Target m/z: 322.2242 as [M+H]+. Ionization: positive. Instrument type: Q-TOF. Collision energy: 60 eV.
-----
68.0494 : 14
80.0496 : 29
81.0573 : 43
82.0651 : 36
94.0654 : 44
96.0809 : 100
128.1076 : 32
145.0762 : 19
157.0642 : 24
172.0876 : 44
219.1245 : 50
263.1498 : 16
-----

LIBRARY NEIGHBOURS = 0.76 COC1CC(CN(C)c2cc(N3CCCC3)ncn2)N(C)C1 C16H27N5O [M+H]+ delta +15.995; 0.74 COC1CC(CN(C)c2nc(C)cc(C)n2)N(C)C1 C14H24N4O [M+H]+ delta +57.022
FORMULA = C16H27N5O2
FRAGMENTS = 219.1245 C11H15N4O+; 172.0876 C10H10N3+; 128.1076 C7H14NO+; 96.0809 C6H10N+; 94.0654 C6H8N+; 82.0651 C5H8N+; 81.0573 C5H7N+; 80.0496 C5H6N+
GROUPS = methoxy; tertiary amine; morpholine; pyrrolidine; pyrimidine
SMILES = COC1CC(CN(C)c2cc(N3CCOCC3)ncn2)N(C)C1
NAME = N-{[(2S,4S)-4-methoxy-1-methylpyrrolidin-2-yl]methyl}-N-methyl-6-(morpholin-4-yl)pyrimidin-4-amine
